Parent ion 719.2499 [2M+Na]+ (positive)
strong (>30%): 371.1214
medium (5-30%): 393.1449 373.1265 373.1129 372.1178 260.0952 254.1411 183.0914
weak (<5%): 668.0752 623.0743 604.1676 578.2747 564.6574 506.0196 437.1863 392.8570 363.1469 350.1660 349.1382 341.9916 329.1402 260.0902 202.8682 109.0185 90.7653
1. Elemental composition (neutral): C18H21FN2O2S
2. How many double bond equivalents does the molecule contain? 9
3. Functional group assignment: amide, benzene ring, piperidine, thiazole, aryl fluoride
4. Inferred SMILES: Cc1nc(COc2ccc(F)cc2)sc1C(=O)N1CCC(C)CC1
5. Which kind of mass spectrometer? Bruker timsTOF Pro 2
6. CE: 60 eV
7. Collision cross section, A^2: 259.4
